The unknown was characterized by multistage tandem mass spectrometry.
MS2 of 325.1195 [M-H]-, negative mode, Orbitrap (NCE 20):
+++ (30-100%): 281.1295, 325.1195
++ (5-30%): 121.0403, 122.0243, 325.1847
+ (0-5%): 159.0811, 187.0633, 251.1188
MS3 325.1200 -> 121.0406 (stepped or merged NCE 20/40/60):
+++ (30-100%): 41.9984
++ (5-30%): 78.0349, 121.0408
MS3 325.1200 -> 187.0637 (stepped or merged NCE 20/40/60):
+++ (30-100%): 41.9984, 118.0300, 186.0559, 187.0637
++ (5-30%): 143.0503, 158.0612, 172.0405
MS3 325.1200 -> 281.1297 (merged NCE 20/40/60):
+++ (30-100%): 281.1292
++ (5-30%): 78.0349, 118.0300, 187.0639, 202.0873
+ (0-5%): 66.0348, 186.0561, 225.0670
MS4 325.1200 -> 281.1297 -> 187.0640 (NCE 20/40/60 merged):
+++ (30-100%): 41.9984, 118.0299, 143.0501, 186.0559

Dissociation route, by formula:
C18H17N2O4- -(C12H12O3)-> C6H5N2O-
C18H17N2O4- -(C7H8NO2)-> C11H9NO2-
C18H17N2O4- -(CO2)-> C17H17N2O2- -(C6H8N)-> C11H9NO2-
formula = C18H18N2O4
smiles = c1(C(NC(=O)c2cc(C(=O)O)ccn2)C2CC2)ccc(OC)cc1
